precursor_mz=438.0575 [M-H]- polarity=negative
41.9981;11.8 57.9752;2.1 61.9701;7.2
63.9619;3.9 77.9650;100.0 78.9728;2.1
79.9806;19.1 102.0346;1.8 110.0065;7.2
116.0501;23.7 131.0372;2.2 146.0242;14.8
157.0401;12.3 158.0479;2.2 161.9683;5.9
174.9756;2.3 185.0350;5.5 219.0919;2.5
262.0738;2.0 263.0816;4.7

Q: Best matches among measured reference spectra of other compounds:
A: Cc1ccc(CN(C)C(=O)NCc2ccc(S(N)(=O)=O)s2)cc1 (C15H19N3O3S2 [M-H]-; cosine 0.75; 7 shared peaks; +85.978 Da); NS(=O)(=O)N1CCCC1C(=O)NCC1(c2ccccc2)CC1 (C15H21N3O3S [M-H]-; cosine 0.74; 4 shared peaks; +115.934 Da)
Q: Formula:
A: C21H17N3O4S2
Q: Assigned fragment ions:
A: 157.0401 C9H5N2O-; 116.0501 C8H6N-; 79.9806 H2NO2S-; 77.9650 NO2S-; 41.9981 CNO-
Q: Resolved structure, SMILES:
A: NS(=O)(=O)c1ccc(CNC(=O)c2ccccc2-c2ncc(-c3ccccc3)o2)s1
Q: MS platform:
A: Orbitrap ID-X
Q: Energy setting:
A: NCE 60
